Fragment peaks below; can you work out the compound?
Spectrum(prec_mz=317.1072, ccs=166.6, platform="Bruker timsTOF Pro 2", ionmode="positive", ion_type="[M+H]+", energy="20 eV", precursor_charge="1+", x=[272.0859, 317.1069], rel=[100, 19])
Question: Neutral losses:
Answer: CH3NO (formamide (or NH3 + CO)) to 272.0859
Question: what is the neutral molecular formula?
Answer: C14H18ClFN2O3
Question: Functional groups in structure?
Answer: amide, tertiary amine, benzene ring, morpholine, aryl fluoride, aryl chloride
Question: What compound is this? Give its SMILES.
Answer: CC1OCCN(CCOc2ccc(F)cc2Cl)C1C(N)=O
